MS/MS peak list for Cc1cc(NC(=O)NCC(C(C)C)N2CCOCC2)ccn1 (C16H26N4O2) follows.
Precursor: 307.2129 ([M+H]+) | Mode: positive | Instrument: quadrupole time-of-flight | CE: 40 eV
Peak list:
88.0764: 3 C4H10NO+
100.0764: 6 C5H10NO+
109.0764: 7 C6H9N2+
135.0558: 100 C7H7N2O+
156.1388: 3 C9H18NO+
199.1454: 3 C10H19N2O2+
CCS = 177.5
